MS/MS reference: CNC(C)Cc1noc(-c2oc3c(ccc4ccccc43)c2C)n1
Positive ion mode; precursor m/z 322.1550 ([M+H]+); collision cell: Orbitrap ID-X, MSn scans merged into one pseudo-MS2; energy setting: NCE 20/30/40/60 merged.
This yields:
42.0339;29, 56.0495;79, 58.0649;607, 90.0337;63, 97.0759;586, 126.0463;35, 140.0818;28, 146.0236;105, 150.0464;109, 151.0542;33, 152.0620;688, 153.0698;790, 165.0699;45, 169.0649;57, 183.0805;43, 189.0659;101, 208.0759;30, 209.0598;1000, 305.1287;84, 322.1552;411
